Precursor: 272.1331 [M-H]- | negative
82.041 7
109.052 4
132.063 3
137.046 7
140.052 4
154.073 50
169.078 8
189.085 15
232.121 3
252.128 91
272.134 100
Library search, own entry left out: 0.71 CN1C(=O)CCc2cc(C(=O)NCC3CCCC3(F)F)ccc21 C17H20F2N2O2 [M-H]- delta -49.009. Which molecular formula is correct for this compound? C11H17F2N5O. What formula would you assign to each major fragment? 252.128 C11H15FN5O-; 189.085 C8H11F2N2O-; 169.078 C8H10FN2O-; 154.073 C5H8N5O-; 140.052 C7H7FNO-; 137.046 C5H5N4O-; 109.052 C4H5N4-; 82.041 C3H4N3-. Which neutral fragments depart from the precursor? FH (hydrogen fluoride) to 252.128. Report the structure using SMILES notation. Cn1nncc1CNC(=O)NC1CCC(F)(F)CC1. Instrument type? Bruker timsTOF Pro 2. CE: 20 eV. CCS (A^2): 163.1.
